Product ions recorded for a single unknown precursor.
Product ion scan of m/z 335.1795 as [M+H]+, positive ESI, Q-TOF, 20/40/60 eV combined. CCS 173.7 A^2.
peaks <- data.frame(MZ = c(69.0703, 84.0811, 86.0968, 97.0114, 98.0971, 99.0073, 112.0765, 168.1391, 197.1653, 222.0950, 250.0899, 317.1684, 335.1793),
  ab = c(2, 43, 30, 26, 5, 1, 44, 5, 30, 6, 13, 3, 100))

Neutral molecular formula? C18H26N2O2S
SMILES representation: C1CCN(C(=O)C2CCN(C(=O)CCc3cccs3)CC2)CC1
